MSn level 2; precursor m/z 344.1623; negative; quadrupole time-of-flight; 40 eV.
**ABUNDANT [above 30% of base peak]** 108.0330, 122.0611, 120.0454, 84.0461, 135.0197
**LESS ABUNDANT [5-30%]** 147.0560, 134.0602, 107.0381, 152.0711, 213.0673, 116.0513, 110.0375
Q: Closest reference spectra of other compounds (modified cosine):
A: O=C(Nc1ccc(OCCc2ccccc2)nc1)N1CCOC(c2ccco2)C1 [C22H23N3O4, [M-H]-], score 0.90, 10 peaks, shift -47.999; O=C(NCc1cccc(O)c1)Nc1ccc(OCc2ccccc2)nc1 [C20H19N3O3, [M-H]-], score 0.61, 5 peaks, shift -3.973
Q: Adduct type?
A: [M-H]-
Q: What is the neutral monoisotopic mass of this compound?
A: 345.1689
Q: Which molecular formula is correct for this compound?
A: C18H23N3O4
Q: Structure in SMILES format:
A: CC(C)COc1ccc(NC(=O)N2CCOC(c3ccco3)C2)cn1
Q: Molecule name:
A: 2-(furan-2-yl)-N-[6-(2-methylpropoxy)pyridin-3-yl]morpholine-4-carboxamide
